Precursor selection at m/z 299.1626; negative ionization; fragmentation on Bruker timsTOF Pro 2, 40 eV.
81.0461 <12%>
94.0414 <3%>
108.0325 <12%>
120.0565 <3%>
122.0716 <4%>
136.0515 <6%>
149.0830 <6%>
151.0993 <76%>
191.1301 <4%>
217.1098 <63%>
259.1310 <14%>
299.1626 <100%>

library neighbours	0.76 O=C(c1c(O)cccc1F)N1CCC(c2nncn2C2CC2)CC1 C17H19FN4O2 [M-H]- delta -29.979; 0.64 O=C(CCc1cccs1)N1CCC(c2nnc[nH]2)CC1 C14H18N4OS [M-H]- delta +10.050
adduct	[M-H]-
neutral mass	300.1699
formula	C15H20N6O
rdbe	9
groups	amide; piperidine; pyrazole
smiles	Cc1[nH]ncc1C(=O)N1CCC(c2nncn2C2CC2)CC1
